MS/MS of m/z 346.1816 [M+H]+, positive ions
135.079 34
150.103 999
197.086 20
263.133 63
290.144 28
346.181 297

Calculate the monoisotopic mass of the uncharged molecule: 345.1736
Which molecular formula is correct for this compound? C16H23N7S
What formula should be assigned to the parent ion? C16H24N7S+
Major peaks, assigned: 263.133 C13H19N4S+; 150.103 C8H12N3+; 135.079 C7H9N3+
Q: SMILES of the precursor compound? n1cnc(N2CCCC(c3nncn3C)C2)cc1N1CCSCC1
Name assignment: 4-{6-[3-(4-methyl-4H-1,2,4-triazol-3-yl)piperidin-1-yl]pyrimidin-4-yl}thiomorpholine
Instrument: Bruker timsTOF Pro 2
Which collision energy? 40 eV
Collision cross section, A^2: 184.9
